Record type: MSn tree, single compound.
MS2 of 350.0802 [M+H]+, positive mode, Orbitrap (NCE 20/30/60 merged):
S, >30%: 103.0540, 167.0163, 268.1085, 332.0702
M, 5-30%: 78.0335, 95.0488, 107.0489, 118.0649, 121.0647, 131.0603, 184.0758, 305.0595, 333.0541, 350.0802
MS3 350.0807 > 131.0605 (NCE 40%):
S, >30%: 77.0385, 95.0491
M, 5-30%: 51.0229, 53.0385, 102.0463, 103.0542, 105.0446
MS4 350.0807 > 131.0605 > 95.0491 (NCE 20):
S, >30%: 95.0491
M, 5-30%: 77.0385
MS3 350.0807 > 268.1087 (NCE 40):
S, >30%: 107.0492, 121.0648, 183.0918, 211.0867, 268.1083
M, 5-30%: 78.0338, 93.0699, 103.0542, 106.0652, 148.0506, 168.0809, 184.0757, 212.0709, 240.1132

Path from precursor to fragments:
C15H16N3O5S+ -(C7H9NO5S)-> C8H7N2+
1. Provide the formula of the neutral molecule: C15H15N3O5S
2. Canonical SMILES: NS(=O)(=O)c1ccc(CCNC(=O)c2ccnc(C(=O)O)c2)cc1
